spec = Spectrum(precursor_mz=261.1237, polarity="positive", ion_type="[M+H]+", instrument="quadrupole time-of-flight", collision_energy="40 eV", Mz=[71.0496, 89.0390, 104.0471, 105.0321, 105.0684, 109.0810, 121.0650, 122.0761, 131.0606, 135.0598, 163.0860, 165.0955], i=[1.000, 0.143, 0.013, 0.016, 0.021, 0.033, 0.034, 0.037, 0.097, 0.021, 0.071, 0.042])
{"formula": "C14H16N2O3", "smiles": "COCc1cccc(-c2noc(C3CCCO3)n2)c1"}
